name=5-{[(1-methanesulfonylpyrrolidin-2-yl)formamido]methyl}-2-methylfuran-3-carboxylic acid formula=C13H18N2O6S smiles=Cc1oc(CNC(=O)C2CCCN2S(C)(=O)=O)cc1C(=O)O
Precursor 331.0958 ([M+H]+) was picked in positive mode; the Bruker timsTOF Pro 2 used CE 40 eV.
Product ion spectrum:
minor (<5%):
70.066 79.018 83.050 93.035
moderate (5-30%):
111.045 121.029 148.043
major (>30%):
139.039
Collision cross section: 172.7
